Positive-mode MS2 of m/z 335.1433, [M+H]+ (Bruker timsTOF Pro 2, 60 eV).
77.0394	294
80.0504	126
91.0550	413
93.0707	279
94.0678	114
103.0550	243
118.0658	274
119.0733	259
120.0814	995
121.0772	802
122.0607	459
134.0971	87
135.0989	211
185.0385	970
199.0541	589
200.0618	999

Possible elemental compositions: C25H18O (+0.8 ppm), C17H22N2O3S (+2.7 ppm), C13H26Cl2F2N2O (-9.0 ppm); 62 CHNOPSFCl formulas within 10 ppm. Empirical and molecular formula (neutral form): C17H22N2O3S. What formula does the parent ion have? C17H23N2O3S+. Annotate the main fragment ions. 120.0814 C8H10N+; 91.0550 C7H7+; 77.0394 C6H5+. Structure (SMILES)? Cc1ccc(S(=O)(=O)NC(CO)c2ccccc2)cc1N(C)C. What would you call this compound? 3-(dimethylamino)-N-(2-hydroxy-1-phenylethyl)-4-methylbenzene-1-sulfonamide.
